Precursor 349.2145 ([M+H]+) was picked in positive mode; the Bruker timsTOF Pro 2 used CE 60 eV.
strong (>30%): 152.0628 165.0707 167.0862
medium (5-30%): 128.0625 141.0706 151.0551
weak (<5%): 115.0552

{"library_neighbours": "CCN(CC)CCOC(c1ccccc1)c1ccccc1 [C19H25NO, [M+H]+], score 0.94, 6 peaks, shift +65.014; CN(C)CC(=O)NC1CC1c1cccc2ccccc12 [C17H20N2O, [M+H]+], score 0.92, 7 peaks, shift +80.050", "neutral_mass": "348.2062", "formula": "C20H24N6", "fragments": "167.0862 C13H11+, 165.0707 C13H9+, 141.0706 C11H9+", "smiles": "Cn1nnc(CN2CCN(C(c3ccccc3)c3ccccc3)CC2)n1"}
